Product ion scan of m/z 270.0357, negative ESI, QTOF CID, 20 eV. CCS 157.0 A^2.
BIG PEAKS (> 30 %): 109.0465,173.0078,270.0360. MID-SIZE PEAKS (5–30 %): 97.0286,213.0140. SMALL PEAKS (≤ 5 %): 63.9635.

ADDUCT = [M-H]-
PRECURSOR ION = C10H9FN3O3S-
FORMULA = C10H10FN3O3S
GROUPS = sulfonamide, benzene ring, aryl fluoride
SMILES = Cc1nc(NS(=O)(=O)Cc2cccc(F)c2)no1
